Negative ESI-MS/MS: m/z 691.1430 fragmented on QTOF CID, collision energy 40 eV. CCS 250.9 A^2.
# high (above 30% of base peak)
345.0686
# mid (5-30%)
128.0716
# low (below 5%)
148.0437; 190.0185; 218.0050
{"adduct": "[2M-H]-", "formula": "C14H19ClN2O4S", "precursor_ion": "C28H37Cl2N4O8S2-", "name": "1-{[(3-chlorophenyl)methyl](methyl)sulfamoyl}piperidine-4-carboxylic acid", "smiles": "CN(Cc1cccc(Cl)c1)S(=O)(=O)N1CCC(C(=O)O)CC1"}
